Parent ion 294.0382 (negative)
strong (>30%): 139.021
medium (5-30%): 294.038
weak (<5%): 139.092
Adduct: [M-H]-
Neutral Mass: 295.0449
Formula: C12H13N3O2S2
Fragments: 139.021 C7H7OS-
Groups: ester, methoxy, thioether, thiophene
Name: methyl 5-{[(5-cyclopropyl-4H-1,2,4-triazol-3-yl)sulfanyl]methyl}thiophene-2-carboxylate
Smiles: COC(=O)c1ccc(CSc2nnc(C3CC3)[nH]2)s1
Instrument: Bruker timsTOF Pro 2
Collision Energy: 20 eV
Ccs: 172.0
